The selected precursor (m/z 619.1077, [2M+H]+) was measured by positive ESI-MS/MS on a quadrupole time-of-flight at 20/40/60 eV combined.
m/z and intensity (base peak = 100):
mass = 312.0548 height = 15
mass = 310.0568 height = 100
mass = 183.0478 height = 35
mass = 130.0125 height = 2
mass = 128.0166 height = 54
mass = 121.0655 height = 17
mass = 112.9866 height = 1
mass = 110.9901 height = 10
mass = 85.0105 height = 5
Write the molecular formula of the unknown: C14H15NO3S2. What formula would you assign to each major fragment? 310.0568 C14H16NO3S2+; 183.0478 C9H11O2S+; 128.0166 C5H6NOS+; 110.9901 C5H3OS+; 85.0105 C4H5S+. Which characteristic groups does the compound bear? amide, sulfone, benzene ring, thiophene. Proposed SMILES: CC(NC(=O)c1cccs1)c1ccc(S(C)(=O)=O)cc1.
